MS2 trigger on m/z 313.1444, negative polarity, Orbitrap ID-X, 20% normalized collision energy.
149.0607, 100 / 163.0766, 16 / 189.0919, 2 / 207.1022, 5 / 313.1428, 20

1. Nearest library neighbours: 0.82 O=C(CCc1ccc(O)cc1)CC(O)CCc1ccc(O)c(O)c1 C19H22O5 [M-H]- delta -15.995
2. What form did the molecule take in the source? [M-H]-
3. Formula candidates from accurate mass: C19H22O4 (-0.4 ppm), C9H20F2N6O4 (+0.8 ppm), C12H28ClN2O3P (-3.0 ppm); 19 CHNOPSFCl formulas within 5 ppm
4. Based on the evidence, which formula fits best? C19H22O4
5. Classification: Linear diarylheptanoids
6. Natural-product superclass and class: Shikimates and Phenylpropanoids > Diarylheptanoids > Linear diarylheptanoids
7. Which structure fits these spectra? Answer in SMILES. c1(CCC(=O)CC(O)CCc2ccc(O)cc2)ccc(O)cc1
8. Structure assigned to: Platyphyllonol
